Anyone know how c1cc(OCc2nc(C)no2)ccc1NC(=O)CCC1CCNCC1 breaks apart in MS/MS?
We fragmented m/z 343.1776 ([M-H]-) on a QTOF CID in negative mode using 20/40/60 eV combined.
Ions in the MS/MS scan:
strong (>30%): 134.025 [C7H4NO2-] 246.138 [C14H18N2O2-]
medium (5-30%): 106.029 [C6H4NO-] 259.144 [C15H19N2O2-] 343.176 [C18H23N4O3-]
weak (<5%): 78.034 [C5H4N-] 107.036 247.145 [C14H19N2O2-]
Collision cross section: 191.4
